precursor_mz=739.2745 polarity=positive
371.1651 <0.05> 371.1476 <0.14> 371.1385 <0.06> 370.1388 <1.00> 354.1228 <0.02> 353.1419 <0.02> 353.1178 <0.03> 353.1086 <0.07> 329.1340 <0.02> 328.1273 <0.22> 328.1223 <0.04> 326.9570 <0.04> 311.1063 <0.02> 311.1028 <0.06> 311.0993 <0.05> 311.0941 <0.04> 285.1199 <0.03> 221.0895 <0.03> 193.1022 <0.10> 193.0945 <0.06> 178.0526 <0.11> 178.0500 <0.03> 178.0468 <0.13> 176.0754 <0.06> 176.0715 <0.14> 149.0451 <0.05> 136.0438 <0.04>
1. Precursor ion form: [2M+H]+
2. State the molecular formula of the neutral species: C19H19N3O5
3. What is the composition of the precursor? C38H39N6O10+
4. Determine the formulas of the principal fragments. 370.1388 C19H20N3O5+, 328.1273 C17H18N3O4+, 176.0715 C10H10NO2+
5. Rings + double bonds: 12
6. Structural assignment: c1cc(O)c(C(=O)NCc2cccc(N3CCOC3=O)c2)cc1NC(C)=O
7. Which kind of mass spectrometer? Bruker timsTOF Pro 2
8. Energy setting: 20/40/60 eV combined
9. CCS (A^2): 252.2
